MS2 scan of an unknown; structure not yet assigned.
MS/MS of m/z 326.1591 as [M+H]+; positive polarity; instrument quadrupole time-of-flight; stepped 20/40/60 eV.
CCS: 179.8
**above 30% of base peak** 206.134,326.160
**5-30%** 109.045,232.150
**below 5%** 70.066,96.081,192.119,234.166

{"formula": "C17H24FNO2S", "smiles": "O=S1(=O)CCCC1CN1CCC(Cc2ccc(F)cc2)CC1"}
